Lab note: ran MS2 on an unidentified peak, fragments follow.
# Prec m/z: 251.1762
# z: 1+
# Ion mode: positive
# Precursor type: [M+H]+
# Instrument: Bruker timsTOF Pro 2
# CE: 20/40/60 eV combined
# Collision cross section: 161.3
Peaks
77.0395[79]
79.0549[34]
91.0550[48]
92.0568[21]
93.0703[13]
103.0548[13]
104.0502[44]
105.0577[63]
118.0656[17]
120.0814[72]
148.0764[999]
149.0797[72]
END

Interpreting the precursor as [M+H]+ gives M = 251.1762 - 1.0073, i.e. 250.1689 Da.
Filtering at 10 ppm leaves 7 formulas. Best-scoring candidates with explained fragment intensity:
C7H22N8S +0.4 ppm, 0%
C14H22N2O2 +3.2 ppm, 88%
C12H27O3P -3.4 ppm, 0%
C13H27ClO2 -4.1 ppm, 0%
C7H19FN8O +9.3 ppm, 80%
Record: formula C14H22N2O2; mass accuracy +3.2 ppm; RDBE 5; chosen by fragment support.
Going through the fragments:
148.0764 C9H10NO+, loss of C5H13NO
120.0814 C8H10N+, loss of C6H13NO2
105.0577 C7H7N+, loss of C7H16NO2
104.0502 C7H6N+, loss of C7H17NO2
91.0550 C7H7+, loss of C7H16N2O2
79.0549 C6H7+, loss of C8H16N2O2
77.0395 C6H5+, loss of C8H18N2O2; phenyl
Matched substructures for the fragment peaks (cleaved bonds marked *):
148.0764 *C(=O)c1ccc(N(C)C)cc1
120.0814 *c1ccc(N(C)C)cc1
79.0549 *c1ccc(*)cc1
77.0395 *c1ccc(*)cc1
Final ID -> CC(C)C(CO)NC(=O)c1ccc(N(C)C)cc1 | C14H22N2O2
